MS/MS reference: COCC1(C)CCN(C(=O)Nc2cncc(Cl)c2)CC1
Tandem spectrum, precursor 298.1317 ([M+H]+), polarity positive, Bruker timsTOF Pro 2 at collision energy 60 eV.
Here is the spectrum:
low, 0-5%: 112.1131, 127.0061, 137.0352 | mid, 5-30%: 76.0194, 91.0300, 99.9958, 111.9956 | high, 30-100%: 119.0246, 155.0014
